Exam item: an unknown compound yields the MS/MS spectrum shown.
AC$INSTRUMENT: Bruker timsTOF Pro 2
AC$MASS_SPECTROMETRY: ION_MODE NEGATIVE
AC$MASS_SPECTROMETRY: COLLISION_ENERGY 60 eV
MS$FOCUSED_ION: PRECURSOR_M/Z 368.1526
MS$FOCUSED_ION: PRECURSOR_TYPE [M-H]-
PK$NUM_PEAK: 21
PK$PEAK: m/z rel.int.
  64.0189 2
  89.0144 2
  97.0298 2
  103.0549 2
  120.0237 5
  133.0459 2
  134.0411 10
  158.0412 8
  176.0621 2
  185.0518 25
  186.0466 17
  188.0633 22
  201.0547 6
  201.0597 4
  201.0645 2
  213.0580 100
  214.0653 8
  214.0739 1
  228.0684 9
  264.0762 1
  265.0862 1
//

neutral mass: 369.1601
formula: C19H20FN5O2
groups: alcohol, aniline nitrogen, benzene ring, aryl fluoride
smiles: OC1C2CC(CNc3ccc4nnc(-c5ccc(F)cc5)n4n3)C(C2)C1O
